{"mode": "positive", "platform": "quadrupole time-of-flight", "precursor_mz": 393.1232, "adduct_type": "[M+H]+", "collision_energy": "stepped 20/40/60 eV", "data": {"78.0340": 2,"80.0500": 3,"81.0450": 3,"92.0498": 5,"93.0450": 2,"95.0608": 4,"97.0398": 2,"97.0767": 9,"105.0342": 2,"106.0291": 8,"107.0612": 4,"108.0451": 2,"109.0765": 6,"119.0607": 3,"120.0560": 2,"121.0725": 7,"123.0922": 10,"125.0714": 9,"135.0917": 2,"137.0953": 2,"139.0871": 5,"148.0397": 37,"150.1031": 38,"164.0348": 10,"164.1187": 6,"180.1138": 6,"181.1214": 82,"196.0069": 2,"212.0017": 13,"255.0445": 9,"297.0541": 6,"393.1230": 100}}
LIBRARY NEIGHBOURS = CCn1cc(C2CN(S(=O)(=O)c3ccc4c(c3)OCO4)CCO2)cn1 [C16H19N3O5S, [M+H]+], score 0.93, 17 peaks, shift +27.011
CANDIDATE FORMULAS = C18H26Cl2O5 (+0.5 ppm), C15H14F2N8O3 (+0.6 ppm), C12H19Cl2FN10 (+1.0 ppm), C17H20N4O5S (+1.2 ppm), C13H20N4O10 (-5.1 ppm); 161 CHNOPSFCl formulas within 10 ppm
FORMULA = C17H20N4O5S
FRAGMENTS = 255.0445 C10H11N2O4S+; 212.0017 C8H6NO4S+; 150.1031 C8H12N3+; 148.0397 C8H6NO2+; 125.0714 C6H9N2O+; 123.0922 C7H11N2+; 106.0291 C6H4NO+; 97.0767 C5H9N2+
SMILES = O=C1COc2ccc(S(=O)(=O)N3CCOC(c4cnn(CC)c4)C3)cc2N1
NAME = 6-{[2-(1-ethyl-1H-pyrazol-4-yl)morpholin-4-yl]sulfonyl}-3,4-dihydro-2H-1,4-benzoxazin-3-one
